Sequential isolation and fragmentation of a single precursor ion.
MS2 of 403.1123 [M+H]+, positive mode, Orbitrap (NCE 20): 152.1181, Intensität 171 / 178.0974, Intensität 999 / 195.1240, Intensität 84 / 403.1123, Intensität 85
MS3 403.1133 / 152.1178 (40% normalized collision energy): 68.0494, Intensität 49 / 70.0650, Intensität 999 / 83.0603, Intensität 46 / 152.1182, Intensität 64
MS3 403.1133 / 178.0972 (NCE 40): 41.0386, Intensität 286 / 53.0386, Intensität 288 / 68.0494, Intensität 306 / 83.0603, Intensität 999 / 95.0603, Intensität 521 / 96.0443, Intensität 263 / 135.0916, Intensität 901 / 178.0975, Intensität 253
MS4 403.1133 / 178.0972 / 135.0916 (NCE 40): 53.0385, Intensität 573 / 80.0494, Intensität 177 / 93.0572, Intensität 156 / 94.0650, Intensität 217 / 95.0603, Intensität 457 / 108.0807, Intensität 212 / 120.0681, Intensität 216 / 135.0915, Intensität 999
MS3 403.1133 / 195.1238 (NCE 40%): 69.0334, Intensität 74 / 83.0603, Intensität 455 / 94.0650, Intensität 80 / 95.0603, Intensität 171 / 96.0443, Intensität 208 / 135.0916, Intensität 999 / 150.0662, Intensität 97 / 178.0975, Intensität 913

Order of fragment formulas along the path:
C19H24BrN4O+, minus C11H10BrNO gives C8H14N3+
C19H24BrN4O+, minus C10H12BrN gives C9H12N3O+, minus CHNO gives C8H11N2+
C19H24BrN4O+, minus C10H9Br gives C9H15N4O+
{"formula": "C19H23BrN4O", "smiles": "Cc1cnn(C2CCN(C(=O)NCC3(c4cccc(Br)c4)CC3)C2)c1"}
